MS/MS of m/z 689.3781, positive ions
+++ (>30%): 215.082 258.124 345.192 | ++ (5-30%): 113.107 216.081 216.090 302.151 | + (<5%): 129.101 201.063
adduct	[2M+H]+
formula	C18H24N4O3
fragments	345.192 C18H25N4O3+, 258.124 C14H16N3O2+, 215.082 C12H11N2O2+
rdbe	9
groups	amide; alcohol; methoxy; tertiary amine; benzene ring; piperazine; pyrazole
smiles	COc1ccc(C)cc1-n1ccc(C(=O)N2CCN(CCO)CC2)n1
instrument	Bruker timsTOF Pro 2
collision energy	60 eV
ccs	267.6
